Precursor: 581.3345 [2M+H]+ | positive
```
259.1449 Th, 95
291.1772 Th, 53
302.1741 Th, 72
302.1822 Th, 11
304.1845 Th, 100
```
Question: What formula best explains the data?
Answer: C16H22N2O3
Question: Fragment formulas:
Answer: 259.1449 C15H19N2O2+
Question: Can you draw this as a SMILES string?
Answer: COC(=O)C(C)(C)CNC(=O)NC1Cc2ccccc2C1
Question: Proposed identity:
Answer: methyl 3-{[(2,3-dihydro-1H-inden-2-yl)carbamoyl]amino}-2,2-dimethylpropanoate
Question: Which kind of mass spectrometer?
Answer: Bruker timsTOF Pro 2
Question: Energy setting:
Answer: 40 eV
Question: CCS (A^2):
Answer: 239.5
